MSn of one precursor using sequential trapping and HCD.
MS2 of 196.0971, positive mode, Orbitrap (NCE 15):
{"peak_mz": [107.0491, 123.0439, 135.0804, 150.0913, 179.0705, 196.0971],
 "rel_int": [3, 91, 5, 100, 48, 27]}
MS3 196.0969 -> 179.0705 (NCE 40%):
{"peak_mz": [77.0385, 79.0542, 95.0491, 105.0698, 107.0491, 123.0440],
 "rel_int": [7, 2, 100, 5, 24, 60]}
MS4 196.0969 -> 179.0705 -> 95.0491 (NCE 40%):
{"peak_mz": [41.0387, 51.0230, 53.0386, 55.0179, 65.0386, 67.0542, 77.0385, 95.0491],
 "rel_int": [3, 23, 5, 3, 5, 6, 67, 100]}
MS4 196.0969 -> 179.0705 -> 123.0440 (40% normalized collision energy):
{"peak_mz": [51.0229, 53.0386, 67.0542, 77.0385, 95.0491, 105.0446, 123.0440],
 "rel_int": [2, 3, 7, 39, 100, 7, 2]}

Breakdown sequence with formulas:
C10H14NO3+ -(H3N)-> C10H11O3+ -(C4H4O2)-> C6H7O+
C10H14NO3+ -(H3N)-> C10H11O3+ -(C3H4O)-> C7H7O2+
What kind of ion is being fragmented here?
[M+H]+
Molecular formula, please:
C10H13NO3
In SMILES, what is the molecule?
CC(N)(Cc1ccc(O)cc1)C(=O)O
Best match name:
Metyrosine
